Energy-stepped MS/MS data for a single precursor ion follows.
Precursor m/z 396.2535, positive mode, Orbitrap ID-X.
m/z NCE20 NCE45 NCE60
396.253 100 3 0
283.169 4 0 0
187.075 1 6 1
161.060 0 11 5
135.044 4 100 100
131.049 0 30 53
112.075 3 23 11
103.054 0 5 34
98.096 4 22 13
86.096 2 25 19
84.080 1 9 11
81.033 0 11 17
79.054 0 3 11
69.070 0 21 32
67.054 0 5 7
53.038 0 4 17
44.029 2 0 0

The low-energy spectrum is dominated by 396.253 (C25H34NO3+), the high-energy spectrum by 135.044 (C8H7O2+).
- Anyone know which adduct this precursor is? [M+H]+
- Main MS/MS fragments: 161.060 C10H9O2+; 135.044 C8H7O2+; 131.049 C9H7O+; 112.075 C6H10NO+; 103.054 C8H7+; 98.096 C6H12N+; 86.096 C5H12N+; 84.080 C5H10N+
- Which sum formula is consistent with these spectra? C25H33NO3
- Which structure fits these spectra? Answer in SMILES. O=C(C=CC=CCCCCCCC=Cc1ccc2c(c1)OCO2)N1CCCCC1
- Which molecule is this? Piperchabamide c
- Most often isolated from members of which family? Piperaceae
